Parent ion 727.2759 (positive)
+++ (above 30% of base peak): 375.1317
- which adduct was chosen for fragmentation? [2M+Na]+
- If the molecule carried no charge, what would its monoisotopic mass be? 352.1423
- Best-fit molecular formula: C20H20N2O4
- Fragment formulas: 375.1317 C20H20N2NaO4+
- Instrument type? Bruker timsTOF Pro 2
- Which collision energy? 60 eV
- Collision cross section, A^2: 264.7
